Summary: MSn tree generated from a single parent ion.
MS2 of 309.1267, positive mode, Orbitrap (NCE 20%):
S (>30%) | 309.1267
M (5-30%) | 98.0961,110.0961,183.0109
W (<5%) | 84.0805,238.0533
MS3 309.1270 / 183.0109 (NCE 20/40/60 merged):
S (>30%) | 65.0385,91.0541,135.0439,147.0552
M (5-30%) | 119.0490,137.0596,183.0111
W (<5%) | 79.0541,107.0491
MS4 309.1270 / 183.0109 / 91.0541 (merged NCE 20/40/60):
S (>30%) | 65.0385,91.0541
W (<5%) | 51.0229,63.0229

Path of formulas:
C15H21N2O3S+, minus C7H14N2 gives C8H7O3S+, minus CO3S gives C7H7+
Adduct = [M+H]+
Formula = C15H20N2O3S
Smiles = O=S(=O)(c1ccc2c(c1)CCO2)N1CC(N2CCCC2)C1
